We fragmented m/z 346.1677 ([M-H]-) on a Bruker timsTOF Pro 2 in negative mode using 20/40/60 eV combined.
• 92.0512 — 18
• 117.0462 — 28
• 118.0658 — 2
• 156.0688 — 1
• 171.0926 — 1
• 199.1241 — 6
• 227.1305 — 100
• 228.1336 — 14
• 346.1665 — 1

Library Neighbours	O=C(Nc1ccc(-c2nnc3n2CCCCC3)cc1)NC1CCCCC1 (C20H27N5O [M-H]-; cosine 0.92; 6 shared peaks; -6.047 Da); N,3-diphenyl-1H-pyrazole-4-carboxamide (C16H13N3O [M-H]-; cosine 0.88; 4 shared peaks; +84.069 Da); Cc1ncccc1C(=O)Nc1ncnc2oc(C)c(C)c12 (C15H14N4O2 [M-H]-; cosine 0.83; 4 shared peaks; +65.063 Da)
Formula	C20H21N5O
Groups	urea; benzene ring
Smiles	O=C(Nc1ccccc1)Nc1ccc(-c2nnc3n2CCCCC3)cc1
